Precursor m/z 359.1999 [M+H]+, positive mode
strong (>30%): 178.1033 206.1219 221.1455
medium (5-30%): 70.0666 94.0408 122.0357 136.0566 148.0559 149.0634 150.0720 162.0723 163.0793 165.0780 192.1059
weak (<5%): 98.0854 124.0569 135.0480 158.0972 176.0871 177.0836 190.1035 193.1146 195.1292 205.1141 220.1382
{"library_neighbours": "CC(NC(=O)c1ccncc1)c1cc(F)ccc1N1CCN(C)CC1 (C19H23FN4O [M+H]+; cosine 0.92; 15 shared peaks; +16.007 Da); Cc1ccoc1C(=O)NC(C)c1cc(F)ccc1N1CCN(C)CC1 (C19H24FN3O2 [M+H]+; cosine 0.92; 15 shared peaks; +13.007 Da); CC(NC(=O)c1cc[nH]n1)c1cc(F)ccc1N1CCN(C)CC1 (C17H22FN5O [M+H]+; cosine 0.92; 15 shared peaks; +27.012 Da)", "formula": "C18H23FN6O", "smiles": "O=C(NC(C)c1cc(F)ccc1N1CCN(C)CC1)c1nccnc1N", "instrument": "Bruker timsTOF Pro 2", "collision_energy": "40 eV", "ccs": "182.8"}
